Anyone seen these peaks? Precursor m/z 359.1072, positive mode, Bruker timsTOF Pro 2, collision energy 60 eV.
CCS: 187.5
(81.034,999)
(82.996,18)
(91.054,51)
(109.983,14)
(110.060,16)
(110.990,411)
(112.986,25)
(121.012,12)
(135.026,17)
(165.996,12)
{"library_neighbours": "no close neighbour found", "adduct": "[M+H]+", "candidate_formulas": "C18H18N2O4S (+3.3 ppm), C13H24FO6PS (-4.5 ppm), C12H18ClF3N4O3 (-5.7 ppm); 118 CHNOPSFCl formulas within 10 ppm", "formula": "C18H18N2O4S", "fragments": "110.990 C5H3OS+; 81.034 C5H5O+", "rdbe": "11", "groups": "amide, furan, thiophene", "smiles": "c1cc(C(=O)N(C)Cc2ccco2)sc1C(=O)N(C)Cc1ccco1"}
